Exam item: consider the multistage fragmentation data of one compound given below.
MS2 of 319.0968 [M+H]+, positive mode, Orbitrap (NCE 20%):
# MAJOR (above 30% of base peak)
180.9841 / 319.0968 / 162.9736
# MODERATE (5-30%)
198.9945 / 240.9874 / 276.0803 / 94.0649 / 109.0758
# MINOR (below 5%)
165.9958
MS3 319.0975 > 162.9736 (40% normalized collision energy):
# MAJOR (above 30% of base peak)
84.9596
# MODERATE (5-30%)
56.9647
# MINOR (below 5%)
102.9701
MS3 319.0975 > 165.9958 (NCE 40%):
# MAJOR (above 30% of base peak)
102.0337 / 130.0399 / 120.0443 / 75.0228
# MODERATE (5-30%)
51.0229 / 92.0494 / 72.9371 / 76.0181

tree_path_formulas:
C13H15N6O2S+ -(C6H11N5)-> C7H4NO2S+
Q: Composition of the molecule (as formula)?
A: C13H14N6O2S
Q: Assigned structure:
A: N#Cc1ccc(S(=O)(=O)NC2CCc3nnnn3CC2)cc1
